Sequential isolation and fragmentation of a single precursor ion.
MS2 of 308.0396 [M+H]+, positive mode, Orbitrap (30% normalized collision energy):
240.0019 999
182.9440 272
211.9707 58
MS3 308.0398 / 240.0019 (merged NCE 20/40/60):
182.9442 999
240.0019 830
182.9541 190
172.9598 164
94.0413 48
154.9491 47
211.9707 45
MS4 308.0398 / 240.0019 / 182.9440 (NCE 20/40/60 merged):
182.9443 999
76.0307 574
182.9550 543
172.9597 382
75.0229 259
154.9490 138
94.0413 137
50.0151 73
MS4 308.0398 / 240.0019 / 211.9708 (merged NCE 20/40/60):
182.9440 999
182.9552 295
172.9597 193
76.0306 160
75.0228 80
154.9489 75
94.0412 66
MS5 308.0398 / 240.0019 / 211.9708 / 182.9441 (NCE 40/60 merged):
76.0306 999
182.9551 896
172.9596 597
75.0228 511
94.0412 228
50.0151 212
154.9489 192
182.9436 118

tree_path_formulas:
C13H15BrN3O+, minus C3H4N2 gives C10H11BrNO+, minus C3H7N gives C7H4BrO+
C13H15BrN3O+, minus C3H4N2 gives C10H11BrNO+, minus C2H4 gives C8H7BrNO+, minus CH3N gives C7H4BrO+
Formula: C13H14BrN3O
Smiles: O=C(NCCCn1ccnc1)c1cccc(Br)c1
